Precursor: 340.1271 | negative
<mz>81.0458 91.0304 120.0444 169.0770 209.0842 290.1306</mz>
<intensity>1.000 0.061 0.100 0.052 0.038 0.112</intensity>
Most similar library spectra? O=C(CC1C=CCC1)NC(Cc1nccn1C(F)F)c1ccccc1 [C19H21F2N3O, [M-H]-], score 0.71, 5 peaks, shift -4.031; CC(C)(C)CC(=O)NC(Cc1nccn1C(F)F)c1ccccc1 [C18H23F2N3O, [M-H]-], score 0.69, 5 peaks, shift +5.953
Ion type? [M-H]-
Monoisotopic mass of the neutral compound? 341.1340
Formula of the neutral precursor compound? C19H17F2N3O
Fragment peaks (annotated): 290.1306 C18H16N3O-, 209.0842 C14H11NO-, 169.0770 C11H9N2-, 120.0444 C7H6NO-, 91.0304 C5H3N2-, 81.0458 C4H5N2-
Structural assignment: O=C(NC(Cc1nccn1C(F)F)c1ccccc1)c1ccccc1
Instrument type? Bruker timsTOF Pro 2
Which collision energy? 40 eV
CCS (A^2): 179.5
